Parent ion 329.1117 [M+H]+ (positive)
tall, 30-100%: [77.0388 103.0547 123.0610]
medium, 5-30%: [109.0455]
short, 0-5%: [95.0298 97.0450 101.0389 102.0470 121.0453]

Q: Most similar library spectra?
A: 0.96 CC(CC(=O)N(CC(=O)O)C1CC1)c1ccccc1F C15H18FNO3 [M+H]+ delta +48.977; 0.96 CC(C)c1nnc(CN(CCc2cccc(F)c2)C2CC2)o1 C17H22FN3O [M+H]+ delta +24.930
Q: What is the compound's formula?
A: C15H15F3N2O3
Q: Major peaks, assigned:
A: 103.0547 C8H7+, 97.0450 C6H6F+, 77.0388 C6H5+
Q: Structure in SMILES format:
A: Cc1onc(OC(F)F)c1NC(=O)CC(C)c1ccccc1F
Q: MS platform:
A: Bruker timsTOF Pro 2
Q: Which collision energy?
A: 60 eV
Q: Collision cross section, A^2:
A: 167.1
